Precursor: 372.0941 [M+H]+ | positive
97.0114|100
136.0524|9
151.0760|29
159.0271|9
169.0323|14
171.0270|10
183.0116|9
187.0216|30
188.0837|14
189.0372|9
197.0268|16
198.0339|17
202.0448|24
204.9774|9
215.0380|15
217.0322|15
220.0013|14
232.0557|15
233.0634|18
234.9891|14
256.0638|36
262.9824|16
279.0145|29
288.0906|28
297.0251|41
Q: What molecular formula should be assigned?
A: C16H21NO5S2
Q: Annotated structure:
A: COCCN(Cc1cccs1)S(=O)(=O)c1ccc(OC)c(OC)c1
Q: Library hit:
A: 3,4-dimethoxy-N-(2-methoxyethyl)-N-[(thiophen-2-yl)methyl]benzene-1-sulfonamide
Q: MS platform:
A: Bruker timsTOF Pro 2
Q: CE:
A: 20/40/60 eV combined
Q: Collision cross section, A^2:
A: 177.1
